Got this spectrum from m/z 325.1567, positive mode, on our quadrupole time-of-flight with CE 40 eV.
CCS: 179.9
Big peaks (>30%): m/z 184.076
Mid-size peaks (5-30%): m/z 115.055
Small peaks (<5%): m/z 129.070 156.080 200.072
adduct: [M+H-NH3]+
formula: C19H23N3O3
smiles: Cn1c(C(=O)NCC2(C(N)=O)CCOCC2)ccc1-c1ccccc1
